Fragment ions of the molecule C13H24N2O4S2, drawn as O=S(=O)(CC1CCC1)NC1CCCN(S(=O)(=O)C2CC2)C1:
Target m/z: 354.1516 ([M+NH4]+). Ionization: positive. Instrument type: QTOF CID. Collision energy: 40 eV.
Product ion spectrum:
strong (>30%): 124.1120 134.0277 188.0740
medium (5-30%): 82.0661 84.0815 105.0019 118.0774 170.9622
